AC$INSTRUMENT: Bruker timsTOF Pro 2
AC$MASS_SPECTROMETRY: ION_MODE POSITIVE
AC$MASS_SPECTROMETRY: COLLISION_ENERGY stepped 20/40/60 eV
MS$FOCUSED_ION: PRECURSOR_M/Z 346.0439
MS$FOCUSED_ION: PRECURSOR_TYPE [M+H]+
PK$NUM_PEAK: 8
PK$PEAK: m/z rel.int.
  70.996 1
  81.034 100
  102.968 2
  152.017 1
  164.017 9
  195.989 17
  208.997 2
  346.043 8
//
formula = C14H11N5O2S2
groups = thioether, furan, thiazole
smiles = c1coc(Cn2nnnc2SCc2csc(-c3ccoc3)n2)c1
